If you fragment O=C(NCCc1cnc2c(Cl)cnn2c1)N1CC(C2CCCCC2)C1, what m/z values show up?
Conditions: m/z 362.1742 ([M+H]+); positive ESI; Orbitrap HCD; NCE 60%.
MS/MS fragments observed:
S, > 30 % | 55.054 [C4H7+] 67.054 [C5H7+] 81.070 [C6H9+] 223.038 [C9H8ClN4O+]
M, 5–30 % | 58.065 [C3H8N+] 79.054 [C6H7+] 83.085 [C6H11+] 180.032 [C8H7ClN3+]
